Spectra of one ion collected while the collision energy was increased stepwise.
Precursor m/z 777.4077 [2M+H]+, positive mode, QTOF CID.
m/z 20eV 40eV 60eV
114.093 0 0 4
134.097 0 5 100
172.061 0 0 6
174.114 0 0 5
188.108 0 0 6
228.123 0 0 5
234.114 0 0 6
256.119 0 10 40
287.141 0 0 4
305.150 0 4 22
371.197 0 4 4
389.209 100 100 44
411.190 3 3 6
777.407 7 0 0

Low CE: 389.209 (C21H29N2O5+) most intense. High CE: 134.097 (C9H12N+) most intense.
1. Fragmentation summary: 389.209 C21H29N2O5+, 305.150 C16H21N2O4+, 256.119 C12H18NO5+, 134.097 C9H12N+
2. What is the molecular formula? C21H28N2O5
3. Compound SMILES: Cc1cccc(N2CC(C(=O)N(CCC(=O)O)C3CCOCC3)CC2=O)c1C
